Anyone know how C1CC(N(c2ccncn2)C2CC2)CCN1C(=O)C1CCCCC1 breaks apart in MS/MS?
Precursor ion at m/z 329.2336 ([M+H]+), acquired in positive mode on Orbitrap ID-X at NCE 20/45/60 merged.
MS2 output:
TALL: 83.085 [C6H11+], 84.081 [C5H10N+], 329.233 [C19H29N4O+]
MEDIUM: 55.054 [C4H7+], 56.049 [C3H6N+], 109.076, 136.087 [C7H10N3+]
SHORT: 82.065 [C5H8N+], 111.080 [C7H11O+], 194.154 [C12H20NO+], 219.161 [C12H19N4+]
